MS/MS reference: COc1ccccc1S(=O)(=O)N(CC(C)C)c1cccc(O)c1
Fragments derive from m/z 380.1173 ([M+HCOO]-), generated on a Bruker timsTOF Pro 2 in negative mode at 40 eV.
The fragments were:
[77.0406,0.093]
[107.0507,0.176]
[107.0533,0.099]
[120.0447,0.635]
[162.0901,0.129]
[163.0994,0.115]
[171.0130,1.000]
[181.0511,0.151]
[238.1205,0.327]
[246.0238,0.307]
[302.0800,0.125]
[302.0857,0.330]
